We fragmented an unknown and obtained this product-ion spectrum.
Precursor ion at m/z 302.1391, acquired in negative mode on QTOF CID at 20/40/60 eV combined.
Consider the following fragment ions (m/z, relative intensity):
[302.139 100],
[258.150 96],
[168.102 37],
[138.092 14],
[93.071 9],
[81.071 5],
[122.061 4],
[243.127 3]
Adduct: [M-H]-
Formula: C17H21NO4
Smiles: CN(Cc1ccc(C(=O)O)cc1)C(=O)C1CC12CCOCC2
Name: 4-[(N-methyl-1-{6-oxaspiro[2.5]octan-1-yl}formamido)methyl]benzoic acid
